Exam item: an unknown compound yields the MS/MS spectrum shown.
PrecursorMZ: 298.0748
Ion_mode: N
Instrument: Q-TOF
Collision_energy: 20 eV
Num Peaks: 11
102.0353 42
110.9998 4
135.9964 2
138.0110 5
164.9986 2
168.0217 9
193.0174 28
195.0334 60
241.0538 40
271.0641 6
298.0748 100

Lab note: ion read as [M-H]-, so M = 298.0748 + 1.0073 = 299.0821 Da.
Exam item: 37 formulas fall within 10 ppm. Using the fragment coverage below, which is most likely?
C15H14N3O2P -1.0 ppm, 100%
C16H14ClN3O -1.5 ppm, 100%
C11H11F2N5O3 -3.1 ppm, 100%
C12H15FN3O3P -4.8 ppm, 100%
C13H15ClFN3O2 -5.4 ppm, 100%
Tie-break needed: C16H14ClN3O = C15H14N3O2P on fragment coverage. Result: C16H14ClN3O (-1.5 ppm, RDBE 11).
Top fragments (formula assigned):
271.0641 C15H12ClN2O-, loss of hydrogen cyanide (CHN)
241.0538 C14H10ClN2-, loss of C2H3NO
195.0334 C9H8ClN2O-, loss of C7H5N
168.0217 C8H7ClNO-, loss of C8H6N2
138.0110 C7H5ClN-, loss of C9H8N2O
110.9998 C6H4Cl-, loss of C10H9N3O
102.0353 C7H4N-, loss of C9H9ClN2O
Interpreted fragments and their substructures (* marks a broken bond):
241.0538 *c1cc(Cl)ccc1NCc1ccccc1C#N
195.0334 *CNc1ccc(Cl)cc1C(=O)NC
168.0217 *c1ccc(Cl)cc1C(=O)NC
138.0110 *CNc1ccc(Cl)cc1*
The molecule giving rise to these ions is c1cccc(C#N)c1CNc1ccc(Cl)cc1C(=O)NC (C16H14ClN3O).
